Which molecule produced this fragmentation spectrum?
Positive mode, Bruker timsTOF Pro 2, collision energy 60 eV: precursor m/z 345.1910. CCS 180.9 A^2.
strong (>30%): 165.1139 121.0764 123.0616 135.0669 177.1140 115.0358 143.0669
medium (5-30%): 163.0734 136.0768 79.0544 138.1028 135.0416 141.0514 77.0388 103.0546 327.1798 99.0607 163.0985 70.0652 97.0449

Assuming [M+H]+, what neutral mass results? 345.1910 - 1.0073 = 344.1837 Da.
formula_candidates=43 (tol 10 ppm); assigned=C16H23F3N4O; error=+3.9 ppm; rdbe=6
Main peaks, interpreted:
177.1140 C9H13N4+, loss of C7H11F3O
165.1139 C8H13N4+, loss of C8H11F3O
163.0734 C8H10F3+, loss of C8H14N4O
143.0669 C8H9F2+, loss of C8H15FN4O
138.1028 C7H12N3+, loss of C9H12F3NO
135.0669 C6H7N4+, loss of C10H17F3O
135.0416 C6H6F3+, loss of C10H18N4O
115.0358 C6H5F2+, loss of C10H19FN4O
79.0544 C6H7+, loss of C10H17F3N4O
Pretty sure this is 1-({[6-(pyrrolidin-1-yl)pyrimidin-4-yl]amino}methyl)-3-(trifluoromethyl)cyclohexan-1-ol, C16H23F3N4O, SMILES OC1(CNc2cc(N3CCCC3)ncn2)CCCC(C(F)(F)F)C1.
